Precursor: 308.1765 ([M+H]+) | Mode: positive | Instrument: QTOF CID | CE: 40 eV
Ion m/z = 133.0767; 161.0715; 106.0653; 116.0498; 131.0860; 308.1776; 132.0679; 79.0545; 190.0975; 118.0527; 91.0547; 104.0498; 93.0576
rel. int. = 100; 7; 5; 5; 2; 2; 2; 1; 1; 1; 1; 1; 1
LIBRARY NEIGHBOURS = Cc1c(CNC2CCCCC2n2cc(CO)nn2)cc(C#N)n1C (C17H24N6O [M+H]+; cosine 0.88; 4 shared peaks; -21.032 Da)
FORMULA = C19H21N3O
RDBE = 11
GROUPS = amide, secondary amine, benzene ring, pyridine, pyrrolidine
SMILES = O=C(c1ccc2c(n1)CNCC2)N1CCC(c2ccccc2)C1
